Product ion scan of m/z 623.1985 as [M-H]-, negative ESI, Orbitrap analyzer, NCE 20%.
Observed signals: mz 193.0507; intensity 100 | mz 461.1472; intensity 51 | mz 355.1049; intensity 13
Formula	C29H36O15
Fragments	461.1472 C23H25O10-; 355.1049 C16H19O9-; 193.0507 C10H9O4-
Smiles	COc1cc(C=CC(=O)OCc2ccc(OC3OC(CO)C(O)C(O)C3O)cc2)ccc1OC1OC(CO)C(O)C(O)C1O
Name	Bletilloside A
